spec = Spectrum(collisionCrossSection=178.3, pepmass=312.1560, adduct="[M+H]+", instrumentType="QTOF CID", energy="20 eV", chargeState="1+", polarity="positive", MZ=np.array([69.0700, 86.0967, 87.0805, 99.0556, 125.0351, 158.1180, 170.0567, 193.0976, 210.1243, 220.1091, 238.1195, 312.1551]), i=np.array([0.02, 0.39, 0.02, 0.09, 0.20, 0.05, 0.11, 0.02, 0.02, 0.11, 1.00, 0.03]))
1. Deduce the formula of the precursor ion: C14H22N3O5+
2. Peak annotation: 238.1195 C11H16N3O3+; 220.1091 C11H14N3O2+; 170.0567 C6H8N3O3+; 125.0351 C5H5N2O2+; 86.0967 C5H12N+
3. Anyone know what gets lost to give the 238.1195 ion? C3H6O2
4. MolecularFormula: C14H21N3O5
5. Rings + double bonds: 6
6. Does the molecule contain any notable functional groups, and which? ester, amide
7. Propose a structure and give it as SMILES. CCOC(=O)C(C)(NC(=O)C(=O)Nc1cc(C)on1)C(C)C
